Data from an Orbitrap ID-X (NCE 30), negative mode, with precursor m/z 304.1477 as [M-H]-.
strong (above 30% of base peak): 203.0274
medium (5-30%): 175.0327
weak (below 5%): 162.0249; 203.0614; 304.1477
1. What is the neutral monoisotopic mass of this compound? 305.1562
2. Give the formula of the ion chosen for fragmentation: C16H22N3OS-
3. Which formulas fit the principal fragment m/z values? 203.0274 C10H7N2OS-; 175.0327 C9H7N2S-; 162.0249 C8H6N2S-
4. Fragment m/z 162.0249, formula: C8H6N2S-
5. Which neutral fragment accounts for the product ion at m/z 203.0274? C6H15N
6. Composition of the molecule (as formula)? C16H23N3OS
7. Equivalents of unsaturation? 7
8. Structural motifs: amide; thioether; benzene ring; imidazole
9. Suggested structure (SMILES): Cc1ccc2nc(SCC(=O)N(C(C)C)C(C)C)[nH]c2c1
